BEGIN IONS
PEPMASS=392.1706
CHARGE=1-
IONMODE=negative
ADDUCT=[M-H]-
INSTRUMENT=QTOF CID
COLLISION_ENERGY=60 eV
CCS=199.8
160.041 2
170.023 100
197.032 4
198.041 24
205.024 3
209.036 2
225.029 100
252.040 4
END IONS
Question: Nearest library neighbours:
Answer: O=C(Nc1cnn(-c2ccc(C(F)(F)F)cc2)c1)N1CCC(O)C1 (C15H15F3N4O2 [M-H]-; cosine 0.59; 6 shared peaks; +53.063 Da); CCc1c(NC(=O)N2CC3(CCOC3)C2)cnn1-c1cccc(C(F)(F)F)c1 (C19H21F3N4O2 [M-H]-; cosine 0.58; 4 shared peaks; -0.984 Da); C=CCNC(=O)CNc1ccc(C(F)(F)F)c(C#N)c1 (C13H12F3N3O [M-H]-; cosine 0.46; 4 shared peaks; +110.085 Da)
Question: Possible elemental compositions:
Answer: C19H22F3N5O (+0.6 ppm), C18H33Cl2N3S (+1.7 ppm), C16H26ClF2N5O2 (+9.1 ppm); 80 CHNOPSFCl formulas within 10 ppm
Question: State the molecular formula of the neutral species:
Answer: C19H22F3N5O
Question: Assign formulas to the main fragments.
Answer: 252.040 C11H5F3N3O-
Question: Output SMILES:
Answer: O=C(Nc1cnn(-c2ccc(C(F)(F)F)cc2)c1)N1CCC2CNCC2CC1
